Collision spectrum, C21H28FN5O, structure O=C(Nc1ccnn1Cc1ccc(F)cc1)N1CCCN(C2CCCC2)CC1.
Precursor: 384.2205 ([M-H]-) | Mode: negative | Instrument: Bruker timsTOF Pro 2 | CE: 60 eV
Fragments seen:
MEDIUM, 5-30%: 107.013 [C4HN3O-] 110.100 135.025 187.058 188.052. STRONG, above 30% of base peak: 81.033 [C5H5O-] 108.020 [C4H2N3O-] 216.055.
CCS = 200.5
